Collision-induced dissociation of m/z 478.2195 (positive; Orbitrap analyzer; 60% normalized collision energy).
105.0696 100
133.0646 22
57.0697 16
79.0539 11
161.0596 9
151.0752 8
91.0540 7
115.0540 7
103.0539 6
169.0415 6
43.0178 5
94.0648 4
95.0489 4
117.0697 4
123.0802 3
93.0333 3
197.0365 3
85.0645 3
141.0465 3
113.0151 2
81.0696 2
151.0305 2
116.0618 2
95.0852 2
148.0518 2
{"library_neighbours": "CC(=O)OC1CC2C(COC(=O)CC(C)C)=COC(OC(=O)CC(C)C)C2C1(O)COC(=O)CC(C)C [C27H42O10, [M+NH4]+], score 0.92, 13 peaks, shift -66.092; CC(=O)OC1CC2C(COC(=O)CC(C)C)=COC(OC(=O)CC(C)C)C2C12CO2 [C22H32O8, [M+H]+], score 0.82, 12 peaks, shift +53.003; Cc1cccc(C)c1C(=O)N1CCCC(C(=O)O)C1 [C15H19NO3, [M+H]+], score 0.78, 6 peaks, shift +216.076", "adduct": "[M+NH4]+", "candidate_formulas": "C22H33ClO8 (-1.6 ppm), C27H23F3N4 (-3.9 ppm), C17H29N6O7P (+4.7 ppm); 119 CHNOPSFCl formulas within 5 ppm", "formula": "C22H33ClO8", "rdbe": "6", "class": "Prenol lipids / Monoterpenoids", "smiles": "CC(=O)OC1CC2C(COC(=O)CC(C)C)=COC(OC(=O)CC(C)C)C2C1(O)CCl", "name": "Chlorovaltrate K"}
